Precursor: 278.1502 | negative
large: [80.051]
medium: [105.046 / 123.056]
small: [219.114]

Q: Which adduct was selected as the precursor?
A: [M-H]-
Q: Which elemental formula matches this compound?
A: C14H21N3O3
Q: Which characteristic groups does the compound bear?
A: amide
Q: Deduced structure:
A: Cc1[nH]ccc1C(=O)NC(CC(N)=O)C1CCOCC1
Q: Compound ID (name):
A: 3-[(2-methyl-1H-pyrrol-3-yl)formamido]-3-(oxan-4-yl)propanamide
Q: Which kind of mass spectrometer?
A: Bruker timsTOF Pro 2
Q: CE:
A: 40 eV
Q: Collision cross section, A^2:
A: 171.3
